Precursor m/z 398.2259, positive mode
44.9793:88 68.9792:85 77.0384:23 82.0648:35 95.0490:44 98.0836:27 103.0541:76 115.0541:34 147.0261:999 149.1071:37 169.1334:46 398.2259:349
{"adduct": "[M+H]+", "neutral_mass": "397.2188", "candidate_formulas": "C23H31N3OS (-0.4 ppm), C17H34Cl2FN5 (+2.8 ppm), C25H32ClNO (+3.5 ppm), C24H32NO2P (+3.9 ppm); 28 CHNOPSFCl formulas within 5 ppm", "formula": "C23H31N3OS", "smiles": "CN1CCN(CC#CCOC2CCN(Cc3csc4ccccc34)CC2)CC1", "instrument": "Orbitrap ID-X, MSn scans merged into one pseudo-MS2", "collision_energy": "stepped or merged NCE 20/30/40/60"}
